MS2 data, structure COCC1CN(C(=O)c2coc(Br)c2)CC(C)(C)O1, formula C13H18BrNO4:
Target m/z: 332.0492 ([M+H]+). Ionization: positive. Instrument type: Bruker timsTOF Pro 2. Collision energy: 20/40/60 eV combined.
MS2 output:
| mass/charge | abundance | Annotation |
| :-: | :-: | :-: |
| 71.050 | 0.04 | C4H7O+ |
| 84.081 | 0.06 | C5H10N+ |
| 110.098 | 0.03 | C7H12N+ |
| 116.934 | 0.23 | C3H2Br+ |
| 144.929 | 0.15 | C4H2BrO+ |
| 172.924 | 1.00 | C5H2BrO2+ |
| 260.977 | 0.03 | C9H10BrO4+ |
| 300.024 | 0.25 | C12H15BrNO3+ |
| 314.039 | 0.22 | C13H17BrNO3+ |
| 332.050 | 0.53 | C13H19BrNO4+ |
